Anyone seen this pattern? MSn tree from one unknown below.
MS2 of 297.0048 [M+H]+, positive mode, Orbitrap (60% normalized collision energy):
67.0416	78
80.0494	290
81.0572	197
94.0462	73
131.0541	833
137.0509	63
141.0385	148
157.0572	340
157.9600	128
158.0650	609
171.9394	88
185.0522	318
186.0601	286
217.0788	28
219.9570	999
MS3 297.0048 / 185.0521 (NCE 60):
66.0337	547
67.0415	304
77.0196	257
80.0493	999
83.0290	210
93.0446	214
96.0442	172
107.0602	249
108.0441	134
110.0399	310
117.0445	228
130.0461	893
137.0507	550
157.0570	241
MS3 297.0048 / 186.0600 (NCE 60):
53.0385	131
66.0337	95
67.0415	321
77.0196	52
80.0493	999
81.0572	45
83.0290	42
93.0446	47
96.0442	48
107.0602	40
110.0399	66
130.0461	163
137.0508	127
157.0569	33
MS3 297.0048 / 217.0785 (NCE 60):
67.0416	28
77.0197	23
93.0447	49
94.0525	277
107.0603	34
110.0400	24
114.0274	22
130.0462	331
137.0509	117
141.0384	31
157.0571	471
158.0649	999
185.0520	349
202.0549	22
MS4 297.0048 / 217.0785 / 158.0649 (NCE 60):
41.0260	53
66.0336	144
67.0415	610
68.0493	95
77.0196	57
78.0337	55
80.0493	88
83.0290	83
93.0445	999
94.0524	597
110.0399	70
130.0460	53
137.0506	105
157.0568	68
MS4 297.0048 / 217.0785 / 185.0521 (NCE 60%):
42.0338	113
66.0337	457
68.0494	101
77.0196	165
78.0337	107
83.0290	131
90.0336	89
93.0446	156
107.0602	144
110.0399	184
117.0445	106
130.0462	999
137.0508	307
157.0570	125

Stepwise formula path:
C9H12BrF2N2O2+, minus CH5BrO gives C8H7F2N2O+
C9H12BrF2N2O2+, minus CH4BrO gives C8H8F2N2O+
C9H12BrF2N2O2+, minus BrH gives C9H11F2N2O2+, minus C2H3O2 gives C7H8F2N2+
C9H12BrF2N2O2+, minus BrH gives C9H11F2N2O2+, minus CH4O gives C8H7F2N2O+
1. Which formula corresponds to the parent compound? C9H11BrF2N2O2
2. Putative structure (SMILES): COC(=O)c1cc(Br)cn1CC(F)(F)CN
